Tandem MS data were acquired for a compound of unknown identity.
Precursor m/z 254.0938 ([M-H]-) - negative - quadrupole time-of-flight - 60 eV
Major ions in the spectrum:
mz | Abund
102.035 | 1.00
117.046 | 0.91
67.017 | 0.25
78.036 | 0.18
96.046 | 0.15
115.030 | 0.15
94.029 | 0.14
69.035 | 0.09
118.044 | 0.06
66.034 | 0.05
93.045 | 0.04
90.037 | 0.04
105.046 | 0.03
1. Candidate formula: C14H13N3O2
2. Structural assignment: N#Cc1cccc(NCC(=O)NCc2ccco2)c1
